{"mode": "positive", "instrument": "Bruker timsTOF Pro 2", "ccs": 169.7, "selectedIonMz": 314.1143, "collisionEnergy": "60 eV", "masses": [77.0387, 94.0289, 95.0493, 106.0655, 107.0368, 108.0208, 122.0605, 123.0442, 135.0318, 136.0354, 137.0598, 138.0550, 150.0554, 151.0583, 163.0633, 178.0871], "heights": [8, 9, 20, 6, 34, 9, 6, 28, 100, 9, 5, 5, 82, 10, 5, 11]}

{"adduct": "[M+H]+", "formula": "C16H15N3O4", "smiles": "COc1ccc2c(c1)N(Cc1nc(-c3ccco3)no1)CCO2"}
